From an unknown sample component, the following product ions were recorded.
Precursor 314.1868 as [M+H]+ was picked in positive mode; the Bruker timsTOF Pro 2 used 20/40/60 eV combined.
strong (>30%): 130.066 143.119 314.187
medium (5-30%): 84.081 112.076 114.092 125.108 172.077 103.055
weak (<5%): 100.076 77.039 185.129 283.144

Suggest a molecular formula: C18H23N3O2
Which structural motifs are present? amide; benzene ring; indole; piperidine
Structure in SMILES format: C(CC(=O)N1CCCC(C(=O)NC)C1)c1c[nH]c2ccccc12
